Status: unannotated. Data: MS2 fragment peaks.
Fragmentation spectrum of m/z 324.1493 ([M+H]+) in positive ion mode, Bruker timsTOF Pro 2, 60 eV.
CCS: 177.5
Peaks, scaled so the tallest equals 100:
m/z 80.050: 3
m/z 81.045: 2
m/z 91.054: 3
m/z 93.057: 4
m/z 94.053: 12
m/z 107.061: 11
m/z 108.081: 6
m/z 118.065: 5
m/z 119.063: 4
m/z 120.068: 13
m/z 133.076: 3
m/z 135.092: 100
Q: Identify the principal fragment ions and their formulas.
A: 135.092 C8H11N2+; 120.068 C7H8N2+; 118.065 C8H8N+; 107.061 C6H7N2+; 94.053 C5H6N2+; 93.057 C6H7N+; 80.050 C5H6N+
Q: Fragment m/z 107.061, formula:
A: C6H7N2+
Q: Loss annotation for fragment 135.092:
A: C6H11N3O2S
Q: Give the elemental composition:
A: C14H21N5O2S
Q: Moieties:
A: sulfonamide; imidazole
Q: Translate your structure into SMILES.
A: CC(C)n1cnc(S(=O)(=O)NCc2cn3c(n2)CCCC3)c1
